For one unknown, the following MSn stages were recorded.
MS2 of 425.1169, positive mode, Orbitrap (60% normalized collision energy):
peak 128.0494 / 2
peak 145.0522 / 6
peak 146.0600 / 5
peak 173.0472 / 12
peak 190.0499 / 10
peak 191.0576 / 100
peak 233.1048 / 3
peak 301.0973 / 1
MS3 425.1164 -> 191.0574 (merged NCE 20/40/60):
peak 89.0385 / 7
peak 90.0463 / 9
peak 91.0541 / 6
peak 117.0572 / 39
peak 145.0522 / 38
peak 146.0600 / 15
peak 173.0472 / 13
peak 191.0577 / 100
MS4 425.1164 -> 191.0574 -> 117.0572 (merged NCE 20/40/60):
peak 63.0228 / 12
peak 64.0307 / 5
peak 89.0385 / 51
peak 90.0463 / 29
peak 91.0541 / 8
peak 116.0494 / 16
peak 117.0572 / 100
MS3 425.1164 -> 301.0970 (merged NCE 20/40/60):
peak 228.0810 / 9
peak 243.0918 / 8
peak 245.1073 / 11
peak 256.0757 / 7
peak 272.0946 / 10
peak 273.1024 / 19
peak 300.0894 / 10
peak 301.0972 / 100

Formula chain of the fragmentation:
C22H21N2O5S+ -(C12H12NO2S)-> C10H9NO3+ -(C2H2O3)-> C8H7N+
1. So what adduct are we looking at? [M+H]+
2. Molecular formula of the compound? C22H20N2O5S
3. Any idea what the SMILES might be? Cc1oc2ccc(NS(=O)(=O)c3cccc4cccnc34)cc2c1C(=O)OC(C)C
